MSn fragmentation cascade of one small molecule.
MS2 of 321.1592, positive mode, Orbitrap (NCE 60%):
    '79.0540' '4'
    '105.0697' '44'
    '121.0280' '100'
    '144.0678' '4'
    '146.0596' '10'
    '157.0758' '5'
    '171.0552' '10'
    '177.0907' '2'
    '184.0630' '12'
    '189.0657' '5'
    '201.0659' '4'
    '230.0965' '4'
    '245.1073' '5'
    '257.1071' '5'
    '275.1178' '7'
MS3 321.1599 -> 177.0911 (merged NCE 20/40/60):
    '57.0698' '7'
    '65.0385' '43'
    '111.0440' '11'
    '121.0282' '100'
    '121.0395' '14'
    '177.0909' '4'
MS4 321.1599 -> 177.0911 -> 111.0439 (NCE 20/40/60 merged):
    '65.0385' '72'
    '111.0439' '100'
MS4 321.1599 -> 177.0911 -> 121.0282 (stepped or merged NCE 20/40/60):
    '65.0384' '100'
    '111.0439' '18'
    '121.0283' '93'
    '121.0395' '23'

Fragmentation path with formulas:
C20H21N2O2+ -(C9H8N2)-> C11H13O2+ -(C4H8)-> C7H5O2+
ADDUCT	[M+H]+
FORMULA	C20H20N2O2
SMILES	CC(C)COc1ccc(C(=O)Nc2cccc3ncccc23)cc1
